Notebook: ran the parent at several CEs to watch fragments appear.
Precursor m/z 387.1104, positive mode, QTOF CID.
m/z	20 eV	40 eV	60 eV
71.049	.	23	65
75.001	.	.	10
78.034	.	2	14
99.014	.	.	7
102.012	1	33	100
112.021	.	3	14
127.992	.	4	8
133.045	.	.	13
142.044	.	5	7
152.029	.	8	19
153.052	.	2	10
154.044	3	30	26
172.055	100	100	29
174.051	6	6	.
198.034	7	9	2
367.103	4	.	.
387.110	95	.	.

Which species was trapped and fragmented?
[M+H]+
Which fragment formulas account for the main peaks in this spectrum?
133.045 C9H6F+, 102.012 C2H4N3S+, 71.049 C4H7O+
What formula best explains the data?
C16H17F3N4O2S
Connectivity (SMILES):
O=C(NCCc1ccc(C(F)(F)F)cc1)Nc1nnc(C2CCCO2)s1
